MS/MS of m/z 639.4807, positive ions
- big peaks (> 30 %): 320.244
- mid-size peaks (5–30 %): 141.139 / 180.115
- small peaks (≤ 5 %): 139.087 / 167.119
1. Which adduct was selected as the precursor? [2M+H]+
2. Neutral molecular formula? C17H29N5O
3. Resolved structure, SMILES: Cc1nn(C(C)C)c(C)c1NC(=O)N1C2CCC1CN(C)CC2
4. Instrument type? Bruker timsTOF Pro 2
5. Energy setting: stepped 20/40/60 eV
6. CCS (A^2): 260.9
